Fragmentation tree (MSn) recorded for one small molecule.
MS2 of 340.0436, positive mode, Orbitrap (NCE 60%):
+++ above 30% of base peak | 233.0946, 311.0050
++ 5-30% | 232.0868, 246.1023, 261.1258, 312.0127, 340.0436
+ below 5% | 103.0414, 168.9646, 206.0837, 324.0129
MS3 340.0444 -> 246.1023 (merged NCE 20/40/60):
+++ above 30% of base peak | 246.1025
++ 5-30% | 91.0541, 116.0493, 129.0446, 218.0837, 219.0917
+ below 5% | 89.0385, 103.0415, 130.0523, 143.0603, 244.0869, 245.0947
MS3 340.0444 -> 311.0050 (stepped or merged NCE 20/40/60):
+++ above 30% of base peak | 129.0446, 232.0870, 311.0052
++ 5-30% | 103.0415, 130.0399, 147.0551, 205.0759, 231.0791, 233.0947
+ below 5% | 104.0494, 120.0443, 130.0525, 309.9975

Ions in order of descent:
C17H15BrN3+ -(CH3Br)-> C16H12N3+
C17H15BrN3+ -(C2H5)-> C15H10BrN3+
ADDUCT	[M+H]+
FORMULA	C17H14BrN3
SMILES	n1c(-c2ccc(Br)cc2)cn2c3ccccc3n(CC)c12
